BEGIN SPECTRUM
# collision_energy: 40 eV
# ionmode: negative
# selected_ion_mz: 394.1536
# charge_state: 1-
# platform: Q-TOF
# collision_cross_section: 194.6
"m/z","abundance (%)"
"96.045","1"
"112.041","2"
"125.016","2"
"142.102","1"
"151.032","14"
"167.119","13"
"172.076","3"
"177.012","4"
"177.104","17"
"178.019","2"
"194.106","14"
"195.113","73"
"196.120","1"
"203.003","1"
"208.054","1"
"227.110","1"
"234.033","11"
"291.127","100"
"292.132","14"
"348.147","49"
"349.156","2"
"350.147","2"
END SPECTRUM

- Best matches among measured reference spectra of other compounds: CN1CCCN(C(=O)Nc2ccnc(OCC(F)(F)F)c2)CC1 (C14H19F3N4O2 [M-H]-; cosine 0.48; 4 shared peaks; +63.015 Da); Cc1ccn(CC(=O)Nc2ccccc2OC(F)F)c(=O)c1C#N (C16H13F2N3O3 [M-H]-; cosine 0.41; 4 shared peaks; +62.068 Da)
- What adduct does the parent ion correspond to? [M+HCOO]-
- Elemental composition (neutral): C18H24ClN3O2
- Any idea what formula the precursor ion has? C19H25ClN3O4-
- Assigned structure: CN1C(=O)CC(C(=O)NC2CCCC2CN)C1c1cccc(Cl)c1
- Known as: N-[2-(aminomethyl)cyclopentyl]-2-(3-chlorophenyl)-1-methyl-5-oxopyrrolidine-3-carboxamide
